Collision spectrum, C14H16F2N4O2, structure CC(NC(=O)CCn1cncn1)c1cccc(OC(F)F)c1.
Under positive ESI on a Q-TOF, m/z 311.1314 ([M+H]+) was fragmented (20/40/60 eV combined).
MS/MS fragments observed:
311.132	50	C14H17F2N4O2+
291.126	100	C14H16FN4O2+
172.082	20
171.062	39	C9H9F2O+
121.065	39	C8H9O+
103.055	28	C8H7+
72.044	24	C3H6NO+
CCS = 158.9
